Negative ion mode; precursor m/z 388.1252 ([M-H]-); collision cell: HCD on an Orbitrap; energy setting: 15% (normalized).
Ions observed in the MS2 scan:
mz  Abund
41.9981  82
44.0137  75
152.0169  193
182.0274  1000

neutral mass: 389.1322
candidate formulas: C18H17F6N3 (-0.5 ppm), C18H20FN5O2S (+0.8 ppm), C14H23ClF3N3O4 (-1.1 ppm), C18H23N5OS2 (-4.9 ppm); 53 CHNOPSFCl formulas within 5 ppm
formula: C18H20FN5O2S
smiles: Cc1c(NC(=O)NC(CCO)c2cccs2)nnn1Cc1ccccc1F
